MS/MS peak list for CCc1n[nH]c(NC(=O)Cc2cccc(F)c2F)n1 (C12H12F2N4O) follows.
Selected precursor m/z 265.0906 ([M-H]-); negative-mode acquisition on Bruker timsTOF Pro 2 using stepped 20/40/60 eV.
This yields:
[107.0306, 4] <C7H4F->
[111.0675, 10] <C4H7N4->
[122.0232, 28] <C4H2N4O->
[127.0363, 31] <C7H5F2->
[137.0467, 100] <C5H5N4O->
[153.0156, 13] <C8H3F2O->
[202.0786, 2]
[225.0781, 4] <C12H9N4O->
[245.0847, 42] <C12H10FN4O->
[265.0914, 18] <C12H11F2N4O->
